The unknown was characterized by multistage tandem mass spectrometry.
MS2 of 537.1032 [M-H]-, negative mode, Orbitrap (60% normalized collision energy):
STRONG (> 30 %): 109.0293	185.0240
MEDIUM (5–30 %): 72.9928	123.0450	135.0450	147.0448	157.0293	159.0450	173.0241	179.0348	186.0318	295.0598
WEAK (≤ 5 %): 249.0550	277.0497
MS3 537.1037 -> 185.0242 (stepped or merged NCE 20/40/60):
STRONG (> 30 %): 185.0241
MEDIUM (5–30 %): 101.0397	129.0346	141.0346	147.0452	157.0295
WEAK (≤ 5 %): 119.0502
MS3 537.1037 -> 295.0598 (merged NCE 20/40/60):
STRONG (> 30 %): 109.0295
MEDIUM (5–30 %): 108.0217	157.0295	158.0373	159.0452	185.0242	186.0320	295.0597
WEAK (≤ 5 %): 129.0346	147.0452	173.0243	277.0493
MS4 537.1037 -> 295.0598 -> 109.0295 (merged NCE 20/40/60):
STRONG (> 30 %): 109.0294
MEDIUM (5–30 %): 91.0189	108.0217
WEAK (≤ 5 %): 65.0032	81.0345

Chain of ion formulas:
C27H21O12- -(C16H16O9)-> C11H5O3-
C27H21O12- -(C10H10O7)-> C17H11O5- -(C11H6O3)-> C6H5O2-
Composition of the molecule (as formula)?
C27H22O12
Annotation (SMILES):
O=C(O)C=Cc1ccc(O)c2c1C(C(=O)OC(Cc1ccc(O)c(O)c1)C(=O)O)C(c1ccc(O)c(O)c1)O2
